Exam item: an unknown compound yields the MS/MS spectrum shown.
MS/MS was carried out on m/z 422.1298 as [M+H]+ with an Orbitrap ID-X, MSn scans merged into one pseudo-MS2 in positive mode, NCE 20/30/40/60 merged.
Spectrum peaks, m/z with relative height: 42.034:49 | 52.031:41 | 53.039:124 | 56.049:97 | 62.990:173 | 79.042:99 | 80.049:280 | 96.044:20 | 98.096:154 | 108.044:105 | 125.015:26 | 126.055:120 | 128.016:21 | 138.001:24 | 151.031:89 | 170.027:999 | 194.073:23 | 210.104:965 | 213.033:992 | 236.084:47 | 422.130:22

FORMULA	C20H24ClN3O3S
SMILES	CC1(c2ccc(Cl)cc2)CCN(C(=O)NCc2ncccc2S(C)(=O)=O)CC1
